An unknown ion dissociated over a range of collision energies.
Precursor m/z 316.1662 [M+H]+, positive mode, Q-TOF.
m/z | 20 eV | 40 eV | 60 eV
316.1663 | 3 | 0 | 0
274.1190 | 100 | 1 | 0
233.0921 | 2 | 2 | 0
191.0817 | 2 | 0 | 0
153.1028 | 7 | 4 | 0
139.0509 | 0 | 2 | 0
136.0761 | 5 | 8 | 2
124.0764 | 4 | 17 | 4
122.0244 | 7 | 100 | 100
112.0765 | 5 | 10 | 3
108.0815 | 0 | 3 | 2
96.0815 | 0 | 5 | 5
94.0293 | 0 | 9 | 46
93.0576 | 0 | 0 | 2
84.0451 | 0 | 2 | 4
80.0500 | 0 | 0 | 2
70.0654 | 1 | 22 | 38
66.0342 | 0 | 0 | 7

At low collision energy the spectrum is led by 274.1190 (C14H16N3O3+); at high energy, 122.0244 (C6H4NO2+) takes over.
formula: C17H21N3O3
smiles: Cc1cc(C2CCCN2C(=O)c2ccc(OC(C)C)nc2)on1
